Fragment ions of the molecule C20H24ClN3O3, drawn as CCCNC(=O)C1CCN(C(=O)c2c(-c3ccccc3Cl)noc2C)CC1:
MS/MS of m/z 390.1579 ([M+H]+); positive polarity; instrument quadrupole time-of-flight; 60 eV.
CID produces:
75.0232	20	C6H3+
111.0000	122	C6H4Cl+
112.0760	20	C6H10NO+
114.0340	30
123.0001	173
139.0062	22
150.0112	859	C8H5ClN+
178.0063	999	C9H5ClNO+
Collision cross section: 191.0
